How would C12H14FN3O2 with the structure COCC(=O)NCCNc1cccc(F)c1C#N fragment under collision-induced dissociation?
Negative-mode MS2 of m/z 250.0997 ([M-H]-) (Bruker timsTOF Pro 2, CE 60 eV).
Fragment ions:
| m/z | rel. int. |
|---|---|
| 115.0303 | 100 |
| 135.0365 | 82 |
| 88.0193 | 33 |
| 64.0202 | 6 |
| 113.0137 | 3 |
| 110.0408 | 2 |
| 120.0226 | 2 |
